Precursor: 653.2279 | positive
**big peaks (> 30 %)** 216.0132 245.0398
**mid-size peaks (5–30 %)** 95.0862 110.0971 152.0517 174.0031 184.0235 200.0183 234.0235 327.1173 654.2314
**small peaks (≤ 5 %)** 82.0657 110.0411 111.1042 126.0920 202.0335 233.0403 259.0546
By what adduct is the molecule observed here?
[2M+H]+
Neutral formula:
C15H19FN2O3S
Peak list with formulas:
327.1173 C15H20FN2O3S+, 110.0971 C7H12N+, 95.0862 C7H11+
Sum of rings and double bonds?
7
Resolved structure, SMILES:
CC(=O)Nc1cc(S(=O)(=O)NC2CC2C2CCC2)ccc1F
Instrument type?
Bruker timsTOF Pro 2
Collision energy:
40 eV
Collision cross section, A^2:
240.5
